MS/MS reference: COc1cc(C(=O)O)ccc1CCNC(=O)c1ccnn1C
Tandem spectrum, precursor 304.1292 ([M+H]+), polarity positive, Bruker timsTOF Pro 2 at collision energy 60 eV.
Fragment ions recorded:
    109.040 : 100 <C5H5N2O+>
    77.039 : 51 <C6H5+>
    103.055 : 45 <C8H7+>
    79.054 : 21 <C6H7+>
    118.041 : 19 <C6H4N3+>
    81.045 : 18 <C4H5N2+>
    91.055 : 16 <C7H7+>
    90.046 : 14 <C7H6+>
    83.061 : 13 <C4H7N2+>
    82.052 : 11 <C4H6N2+>
    89.039 : 9 <C7H5+>
    102.046 : 9 <C8H6+>
